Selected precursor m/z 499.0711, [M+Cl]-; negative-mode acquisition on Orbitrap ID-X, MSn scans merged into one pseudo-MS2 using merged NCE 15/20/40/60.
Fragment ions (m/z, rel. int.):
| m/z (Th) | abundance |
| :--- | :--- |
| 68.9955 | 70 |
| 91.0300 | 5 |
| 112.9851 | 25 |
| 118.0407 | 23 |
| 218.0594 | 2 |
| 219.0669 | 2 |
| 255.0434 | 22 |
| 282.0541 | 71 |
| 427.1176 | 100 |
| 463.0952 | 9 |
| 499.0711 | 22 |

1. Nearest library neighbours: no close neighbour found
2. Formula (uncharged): C22H18Cl2N8
3. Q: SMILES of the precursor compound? Cc1cnc(-c2cnc(NCCNc3ccc(C#N)cn3)nc2-c2ccc(Cl)cc2Cl)[nH]1
